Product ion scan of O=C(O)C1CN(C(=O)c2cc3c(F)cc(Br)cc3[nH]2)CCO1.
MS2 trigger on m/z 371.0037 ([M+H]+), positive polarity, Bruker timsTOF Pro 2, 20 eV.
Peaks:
intense: 239.945 [C9H4BrFNO+]; 371.004 [C14H13BrFN2O4+]. moderate: 86.060 [C4H8NO+]; 130.050 [C5H8NO3+]; 132.066 [C5H10NO3+]; 158.045 [C6H8NO4+]; 324.998 [C13H11BrFN2O2+].
Collision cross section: 172.8
